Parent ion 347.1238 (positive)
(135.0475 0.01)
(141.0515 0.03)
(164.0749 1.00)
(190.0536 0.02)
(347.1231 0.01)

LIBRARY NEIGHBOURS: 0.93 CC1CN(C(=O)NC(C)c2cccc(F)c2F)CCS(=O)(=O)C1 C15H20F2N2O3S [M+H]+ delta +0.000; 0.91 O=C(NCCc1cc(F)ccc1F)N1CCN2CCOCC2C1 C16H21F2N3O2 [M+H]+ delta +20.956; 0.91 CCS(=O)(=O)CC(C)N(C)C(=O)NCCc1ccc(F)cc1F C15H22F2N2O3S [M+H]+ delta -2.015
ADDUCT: [M+H]+
NEUTRAL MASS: 346.1163
FORMULA: C15H20F2N2O3S
FRAGMENTS: 164.0749 C6H14NO2S+, 141.0515 C8H7F2+
GROUPS: sulfone; urea; benzene ring
SMILES: CC1CN(C(=O)NCc2ccc(C(F)F)cc2)CCS(=O)(=O)C1
INSTRUMENT: Bruker timsTOF Pro 2
COLLISION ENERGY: 20 eV
CCS: 175.1
